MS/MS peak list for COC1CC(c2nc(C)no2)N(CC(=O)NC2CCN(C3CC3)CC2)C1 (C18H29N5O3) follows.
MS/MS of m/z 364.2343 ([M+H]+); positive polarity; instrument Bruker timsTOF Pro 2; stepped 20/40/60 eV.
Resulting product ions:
[122.097,0.46], [124.113,0.27], [140.071,0.20], [167.119,0.17], [248.177,0.43], [280.203,0.62], [364.235,1.00]
